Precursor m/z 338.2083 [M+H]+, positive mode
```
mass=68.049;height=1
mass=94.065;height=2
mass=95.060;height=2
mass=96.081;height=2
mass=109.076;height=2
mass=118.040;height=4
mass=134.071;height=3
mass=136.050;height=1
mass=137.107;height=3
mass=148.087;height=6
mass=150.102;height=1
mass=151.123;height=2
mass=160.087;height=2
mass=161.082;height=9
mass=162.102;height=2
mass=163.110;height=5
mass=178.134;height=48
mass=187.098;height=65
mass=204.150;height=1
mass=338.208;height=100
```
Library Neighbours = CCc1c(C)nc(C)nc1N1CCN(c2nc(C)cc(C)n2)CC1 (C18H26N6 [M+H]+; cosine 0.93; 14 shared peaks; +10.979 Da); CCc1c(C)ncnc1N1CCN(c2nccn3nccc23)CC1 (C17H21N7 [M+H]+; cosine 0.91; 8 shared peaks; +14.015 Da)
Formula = C18H23N7
Fragments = 187.098 C10H11N4+, 178.134 C10H16N3+, 161.082 C8H9N4+
Groups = piperazine; pyrazole; pyrimidine
Smiles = N1(c2nc(C)nc(C)c2CC)CCN(c2ccn3nccc3n2)CC1
Instrument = Orbitrap ID-X
Collision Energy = stepped or merged NCE 20/45/60
